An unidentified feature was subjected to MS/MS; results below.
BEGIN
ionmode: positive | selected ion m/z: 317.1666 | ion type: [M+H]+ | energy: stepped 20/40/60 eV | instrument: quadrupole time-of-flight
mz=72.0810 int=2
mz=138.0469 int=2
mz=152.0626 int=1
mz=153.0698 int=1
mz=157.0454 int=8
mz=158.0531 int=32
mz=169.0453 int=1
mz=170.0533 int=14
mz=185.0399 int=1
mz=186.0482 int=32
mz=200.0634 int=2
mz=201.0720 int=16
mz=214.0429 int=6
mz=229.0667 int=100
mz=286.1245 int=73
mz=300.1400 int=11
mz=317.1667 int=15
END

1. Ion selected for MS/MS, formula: C18H22FN2O2+
2. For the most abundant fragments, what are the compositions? 286.1245 C17H17FNO2+; 229.0667 C14H10FO2+; 201.0720 C13H10FO+; 186.0482 C12H7FO+; 158.0531 C11H7F+
3. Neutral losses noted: CH5N (methylamine) to 286.1245
4. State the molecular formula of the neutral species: C18H21FN2O2
5. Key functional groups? amide, methoxy, primary amine, benzene ring, aryl fluoride
6. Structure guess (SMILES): COc1ccc(-c2ccc(C(=O)N(C)C(C)CN)c(F)c2)cc1
7. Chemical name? N-(1-aminopropan-2-yl)-3-fluoro-4'-methoxy-N-methyl-[1,1'-biphenyl]-4-carboxamide
